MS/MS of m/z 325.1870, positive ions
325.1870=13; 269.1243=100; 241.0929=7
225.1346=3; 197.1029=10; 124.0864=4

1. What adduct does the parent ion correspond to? [M+H]+
2. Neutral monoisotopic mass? 324.1798
3. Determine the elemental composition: C15H24N4O4
4. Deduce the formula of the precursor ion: C15H25N4O4+
5. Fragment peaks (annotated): 269.1243 C11H17N4O4+; 241.0929 C9H13N4O4+; 197.1029 C8H13N4O2+; 124.0864 C6H10N3+
6. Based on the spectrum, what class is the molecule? Pyrrolopyrazoles
7. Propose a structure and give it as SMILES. CCOC(=O)n1nc(N)c2c1C(C)(C)N(C(=O)OC(C)(C)C)C2
8. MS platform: Orbitrap ID-X
9. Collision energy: 20% (normalized)
